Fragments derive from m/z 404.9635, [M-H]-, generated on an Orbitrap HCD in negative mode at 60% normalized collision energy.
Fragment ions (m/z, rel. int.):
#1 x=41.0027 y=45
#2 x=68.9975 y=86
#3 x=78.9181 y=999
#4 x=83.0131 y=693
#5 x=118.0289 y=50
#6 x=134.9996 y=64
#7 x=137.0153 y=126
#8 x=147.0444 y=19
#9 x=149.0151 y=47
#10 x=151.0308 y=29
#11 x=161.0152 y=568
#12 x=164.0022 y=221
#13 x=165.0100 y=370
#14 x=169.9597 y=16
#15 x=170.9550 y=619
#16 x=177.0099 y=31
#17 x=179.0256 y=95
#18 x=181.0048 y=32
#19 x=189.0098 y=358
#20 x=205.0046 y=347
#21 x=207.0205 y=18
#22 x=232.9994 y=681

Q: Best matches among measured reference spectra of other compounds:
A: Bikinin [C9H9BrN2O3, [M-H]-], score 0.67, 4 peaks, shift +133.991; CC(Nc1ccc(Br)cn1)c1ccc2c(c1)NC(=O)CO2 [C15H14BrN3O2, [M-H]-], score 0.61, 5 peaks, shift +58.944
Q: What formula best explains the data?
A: C17H12BrClN2O3
Q: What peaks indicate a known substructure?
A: 78.9181 = bromide
Q: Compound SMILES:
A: CC(=O)C1=C(O)C(=O)N(c2ccc(Br)cn2)C1c1ccc(Cl)cc1
